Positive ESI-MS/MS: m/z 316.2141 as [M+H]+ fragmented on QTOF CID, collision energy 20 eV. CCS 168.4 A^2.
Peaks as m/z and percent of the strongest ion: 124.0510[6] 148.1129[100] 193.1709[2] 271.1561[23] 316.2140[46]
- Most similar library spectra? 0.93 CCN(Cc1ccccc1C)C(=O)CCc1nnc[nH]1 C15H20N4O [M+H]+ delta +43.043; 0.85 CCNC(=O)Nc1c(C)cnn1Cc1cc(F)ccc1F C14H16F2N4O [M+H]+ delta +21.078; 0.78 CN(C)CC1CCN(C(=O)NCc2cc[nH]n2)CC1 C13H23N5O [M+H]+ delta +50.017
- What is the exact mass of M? 315.2059
- Formula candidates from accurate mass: C14H26FN5O2 (-0.7 ppm), C9H27ClFN9 (+2.0 ppm), C17H25N5O (+2.9 ppm), C17H33NS2 (+4.4 ppm), C16H29NO5 (+7.1 ppm); 10 CHNOPSFCl formulas within 10 ppm
- Formula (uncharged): C17H25N5O
- For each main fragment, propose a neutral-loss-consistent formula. 271.1561 C15H19N4O+, 148.1129 C10H14N+, 124.0510 C5H6N3O+
- Write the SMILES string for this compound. CCN(Cc1ccc(CN(C)C)cc1)C(=O)CCc1nnc[nH]1
